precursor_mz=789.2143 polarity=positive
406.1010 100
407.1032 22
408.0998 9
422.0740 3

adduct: [2M+Na]+
neutral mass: 383.1115
formula: C17H19F2N3O3S
instrument: Bruker timsTOF Pro 2
collision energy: 20/40/60 eV combined
ccs: 265.1
